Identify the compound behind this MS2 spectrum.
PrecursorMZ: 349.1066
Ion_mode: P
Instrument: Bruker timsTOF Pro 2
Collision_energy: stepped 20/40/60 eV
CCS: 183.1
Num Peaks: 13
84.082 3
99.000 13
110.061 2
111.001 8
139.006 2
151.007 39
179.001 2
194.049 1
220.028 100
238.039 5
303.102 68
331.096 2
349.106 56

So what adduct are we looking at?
[M+H]+
Neutral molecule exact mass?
348.0989
Any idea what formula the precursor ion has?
C16H18ClN4O3+
Dominant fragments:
303.102 C15H16ClN4O+; 220.028 C10H7ClN3O+; 111.001 C6H4Cl+; 84.082 C5H10N+
Any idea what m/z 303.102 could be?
C15H16ClN4O+
Which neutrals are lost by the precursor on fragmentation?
CH2O2 (formic acid (or H2O + CO)) to 303.102
Any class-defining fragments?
84.082 = tetrahydropyridinium (piperidine type)
Molecular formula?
C16H17ClN4O3
Sum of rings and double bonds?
10
Substructure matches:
carboxylic acid; amide; benzene ring; piperidine; aryl chloride
Molecular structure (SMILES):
Cc1nc(C(=O)N2CCCCC2C(=O)O)nn1-c1ccc(Cl)cc1
Compound:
(2R)-1-[1-(4-chlorophenyl)-5-methyl-1H-1,2,4-triazole-3-carbonyl]piperidine-2-carboxylic acid
